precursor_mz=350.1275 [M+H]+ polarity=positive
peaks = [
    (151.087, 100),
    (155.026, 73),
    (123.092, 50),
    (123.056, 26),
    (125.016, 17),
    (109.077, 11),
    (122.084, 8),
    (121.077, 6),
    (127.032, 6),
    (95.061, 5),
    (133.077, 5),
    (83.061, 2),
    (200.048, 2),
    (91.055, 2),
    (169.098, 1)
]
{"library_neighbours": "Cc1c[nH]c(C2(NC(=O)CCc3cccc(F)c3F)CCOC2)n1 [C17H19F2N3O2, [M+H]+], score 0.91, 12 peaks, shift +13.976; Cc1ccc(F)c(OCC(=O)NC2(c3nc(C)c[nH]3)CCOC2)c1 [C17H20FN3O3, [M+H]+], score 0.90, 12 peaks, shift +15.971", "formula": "C17H20ClN3O3", "fragments": "155.026 C8H8ClO+, 151.087 C8H11N2O+, 125.016 C7H6Cl+, 123.092 C7H11N2+, 123.056 C6H7N2O+, 122.084 C7H10N2+, 121.077 C7H9N2+, 109.077 C6H9N2+", "smiles": "C1COCC1(NC(=O)Cc1c(Cl)cccc1OC)c1nc(C)c[nH]1", "instrument": "Bruker timsTOF Pro 2", "collision_energy": "40 eV", "ccs": "177.7"}
